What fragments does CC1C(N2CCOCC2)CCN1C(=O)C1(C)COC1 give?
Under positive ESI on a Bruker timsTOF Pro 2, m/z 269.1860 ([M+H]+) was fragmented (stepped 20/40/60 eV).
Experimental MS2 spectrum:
269.186 (100), 154.123 (17), 182.118 (14), 126.092 (11), 241.155 (11), 239.176 (7), 100.076 (6), 114.092 (5), 86.060 (5), 99.044 (4), 152.109 (4), 82.065 (4), 69.033 (3), 96.081 (3), 169.098 (3), 128.071 (2), 94.065 (2), 84.081 (2)
CCS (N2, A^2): 164.4
